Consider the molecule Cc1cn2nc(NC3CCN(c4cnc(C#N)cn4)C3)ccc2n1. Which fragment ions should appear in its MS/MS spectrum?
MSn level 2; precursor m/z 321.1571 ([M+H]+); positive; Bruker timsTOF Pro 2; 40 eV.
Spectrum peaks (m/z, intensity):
104.0250:4[C5H2N3+] 122.0722:4[C6H8N3+] 131.0359:5[C6H3N4+] 134.0725:12[C7H8N3+] 149.0829:100[C7H9N4+] 161.0835:6[C8H9N4+] 171.0672:5[C9H7N4+] 173.0828:49[C9H9N4+] 175.0987:7[C9H11N4+] 187.0986:8[C10H11N4+] 189.1142:4[C10H13N4+] 201.1144:4[C11H13N4+] 293.1267:7[C14H13N8+] 321.1581:37[C16H17N8+]
